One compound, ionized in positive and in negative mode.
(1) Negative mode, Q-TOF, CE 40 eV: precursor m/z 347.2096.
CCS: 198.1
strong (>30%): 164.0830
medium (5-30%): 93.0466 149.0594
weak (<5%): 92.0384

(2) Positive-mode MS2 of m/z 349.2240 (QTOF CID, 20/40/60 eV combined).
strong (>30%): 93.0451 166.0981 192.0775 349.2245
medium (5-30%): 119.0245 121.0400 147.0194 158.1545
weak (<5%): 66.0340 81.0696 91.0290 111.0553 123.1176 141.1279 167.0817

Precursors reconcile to 348.2169 from 347.2096 as [M-H]-; 348.2167 from 349.2240 as [M+H]+.
Predicted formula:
C18H28N4O3
Key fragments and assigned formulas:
from the [M+H]+ precursor, 192.0775 C9H10N3O2+, 166.0981 C8H12N3O+, 121.0400 C6H5N2O+, 119.0245 C6H3N2O+, 93.0451 C5H5N2+
Proposed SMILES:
CC(C)C1OCCCC1CNC(=O)Nc1ccnc(C(=O)N(C)C)c1
